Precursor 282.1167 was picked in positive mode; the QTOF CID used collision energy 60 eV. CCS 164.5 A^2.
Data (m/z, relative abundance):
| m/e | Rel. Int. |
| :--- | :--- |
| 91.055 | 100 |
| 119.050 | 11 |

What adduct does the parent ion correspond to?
[M+H]+
Suggest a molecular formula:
C14H19NO3S
Functional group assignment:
amide; sulfone; benzene ring
Structure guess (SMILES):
N1(C(=O)c2cccc(C)c2)CCS(=O)(=O)C(C)(C)C1
